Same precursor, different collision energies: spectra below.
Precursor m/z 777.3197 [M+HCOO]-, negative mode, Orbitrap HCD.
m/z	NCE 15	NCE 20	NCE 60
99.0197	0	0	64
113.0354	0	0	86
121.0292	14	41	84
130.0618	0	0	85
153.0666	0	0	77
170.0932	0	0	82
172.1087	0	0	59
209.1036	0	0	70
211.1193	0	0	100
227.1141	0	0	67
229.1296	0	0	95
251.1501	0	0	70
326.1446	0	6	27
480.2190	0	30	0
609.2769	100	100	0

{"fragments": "121.0292 C7H5O2-", "formula": "C36H44N8O9", "class": "Organic acids and derivatives > Carboxylic acids and derivatives > Amino acids, peptides, and analogues", "smiles": "CC(C)C1NC(=O)CNC(=O)C2CCCN2C(=O)C(Cc2c[nH]c3ccccc23)NC(=O)CNC(=O)C(C(O)c2ccc(O)cc2)NC(=O)CNC1=O", "main_family": "Trichocomaceae"}
